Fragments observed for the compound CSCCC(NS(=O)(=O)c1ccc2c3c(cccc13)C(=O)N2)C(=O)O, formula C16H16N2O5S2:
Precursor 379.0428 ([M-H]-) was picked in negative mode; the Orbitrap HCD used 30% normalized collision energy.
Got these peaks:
64.970 (4), 168.045 (24), 184.039 (4), 232.006 (100), 247.017 (11), 379.042 (6)
